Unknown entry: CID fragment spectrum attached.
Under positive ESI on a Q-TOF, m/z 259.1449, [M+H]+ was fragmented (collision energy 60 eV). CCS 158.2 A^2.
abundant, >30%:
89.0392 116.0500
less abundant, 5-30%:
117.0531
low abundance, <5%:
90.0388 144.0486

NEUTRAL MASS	258.1368
PRECURSOR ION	C15H19N2O2+
FRAGMENTS	116.0500 C8H6N+
FORMULA	C15H18N2O2
RDBE	8
GROUPS	amide, benzene ring, indole
SMILES	CC1COCCN(C(=O)c2cccc3[nH]ccc23)C1
NAME	4-(6-methyl-1,4-oxazepane-4-carbonyl)-1H-indole
